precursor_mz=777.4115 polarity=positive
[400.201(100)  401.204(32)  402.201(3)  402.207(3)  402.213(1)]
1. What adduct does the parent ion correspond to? [2M+Na]+
2. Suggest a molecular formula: C20H28FN3O3
3. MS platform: Bruker timsTOF Pro 2
4. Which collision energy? 40 eV
5. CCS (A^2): 279.5
